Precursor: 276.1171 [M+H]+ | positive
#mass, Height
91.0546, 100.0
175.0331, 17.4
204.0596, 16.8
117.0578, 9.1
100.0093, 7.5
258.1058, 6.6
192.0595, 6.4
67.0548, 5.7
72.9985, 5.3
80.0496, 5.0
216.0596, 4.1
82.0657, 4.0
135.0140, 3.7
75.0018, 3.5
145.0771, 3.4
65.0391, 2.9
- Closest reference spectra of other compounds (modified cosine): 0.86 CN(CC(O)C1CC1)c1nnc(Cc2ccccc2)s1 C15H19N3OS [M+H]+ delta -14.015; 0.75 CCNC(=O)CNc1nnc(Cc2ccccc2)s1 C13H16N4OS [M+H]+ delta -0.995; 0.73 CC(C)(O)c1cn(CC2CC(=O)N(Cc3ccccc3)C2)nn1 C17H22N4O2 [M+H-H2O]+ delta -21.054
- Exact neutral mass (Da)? 275.1092
- Neutral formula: C14H17N3OS
- What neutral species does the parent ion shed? H2O (water) to 258.1058
- Notable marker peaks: 91.0546 = benzyl/tropylium
- Structure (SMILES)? OC(CNc1nnc(Cc2ccccc2)s1)C1CC1
- Which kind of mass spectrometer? Bruker timsTOF Pro 2
- Collision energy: 40 eV
- CCS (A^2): 166.7
